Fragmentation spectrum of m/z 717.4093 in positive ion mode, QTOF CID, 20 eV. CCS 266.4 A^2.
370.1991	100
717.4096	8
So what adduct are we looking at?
[2M+Na]+
Which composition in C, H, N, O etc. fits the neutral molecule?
C20H29NO4
Peak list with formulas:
370.1991 C20H29NNaO4+
